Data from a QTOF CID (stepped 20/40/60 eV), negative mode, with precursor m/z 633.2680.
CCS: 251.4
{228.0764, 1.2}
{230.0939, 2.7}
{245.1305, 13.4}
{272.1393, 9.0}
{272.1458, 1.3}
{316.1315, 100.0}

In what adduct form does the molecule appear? [2M-H]-
Q: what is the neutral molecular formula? C16H19N3O4
Inferred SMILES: CCOc1ccc(C(=O)Nc2cnn(C(C)(C)C(=O)O)c2)cc1
